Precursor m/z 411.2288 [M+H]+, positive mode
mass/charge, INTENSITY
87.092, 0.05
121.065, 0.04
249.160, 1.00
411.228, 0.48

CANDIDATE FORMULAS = C18H36Cl2N4O2 (0.0 ppm), C24H30N2O4 (+2.4 ppm), C14H28F2N8O4 (+3.3 ppm), C22H27FN6O (-3.7 ppm), C24H30F4O (-4.3 ppm); 82 CHNOPSFCl formulas within 10 ppm
FORMULA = C24H30N2O4
NAME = 3-(4-methoxyphenyl)-1-{4-[3-(4-methoxyphenyl)propanoyl]piperazin-1-yl}propan-1-one
SMILES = COc1ccc(CCC(=O)N2CCN(C(=O)CCc3ccc(OC)cc3)CC2)cc1
INSTRUMENT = Bruker timsTOF Pro 2
COLLISION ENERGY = 20 eV
CCS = 196.7
